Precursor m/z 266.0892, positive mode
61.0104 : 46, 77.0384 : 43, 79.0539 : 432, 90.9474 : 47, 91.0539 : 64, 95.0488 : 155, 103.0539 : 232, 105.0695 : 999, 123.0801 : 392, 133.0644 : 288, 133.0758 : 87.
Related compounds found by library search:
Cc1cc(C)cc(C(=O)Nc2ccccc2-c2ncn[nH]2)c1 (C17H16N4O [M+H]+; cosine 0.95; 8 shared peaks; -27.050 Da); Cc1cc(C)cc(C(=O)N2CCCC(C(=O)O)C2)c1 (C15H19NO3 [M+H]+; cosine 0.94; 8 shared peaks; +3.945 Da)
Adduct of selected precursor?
[M+Na]+
Formula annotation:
C13H13N3O2
Major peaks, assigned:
91.0539 C7H7+; 79.0539 C6H7+; 77.0384 C6H5+
Substructure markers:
77.0384 = phenyl
Deduced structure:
c1(-n2nnc(C(=O)O)c2C2CC2)ccc(C)cc1
Instrument:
Orbitrap ID-X
Collision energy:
NCE 60%
